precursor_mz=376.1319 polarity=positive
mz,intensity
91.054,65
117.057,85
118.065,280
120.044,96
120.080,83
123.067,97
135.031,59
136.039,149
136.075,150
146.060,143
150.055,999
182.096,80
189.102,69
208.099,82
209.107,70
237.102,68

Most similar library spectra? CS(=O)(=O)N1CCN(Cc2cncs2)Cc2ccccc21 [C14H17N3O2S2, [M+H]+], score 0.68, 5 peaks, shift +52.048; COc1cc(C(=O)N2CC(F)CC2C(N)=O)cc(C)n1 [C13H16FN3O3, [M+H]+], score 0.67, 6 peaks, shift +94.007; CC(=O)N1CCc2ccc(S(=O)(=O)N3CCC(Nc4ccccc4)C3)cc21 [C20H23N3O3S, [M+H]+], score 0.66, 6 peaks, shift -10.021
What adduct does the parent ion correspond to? [M+H]+
What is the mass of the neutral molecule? 375.1253
What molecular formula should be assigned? C18H21N3O4S
Can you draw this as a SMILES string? CCNS(=O)(=O)c1ccc2c(c1)N(C(=O)Cc1ccc(OC)cn1)CC2
Instrument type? Orbitrap ID-X
CE: 60% (normalized)
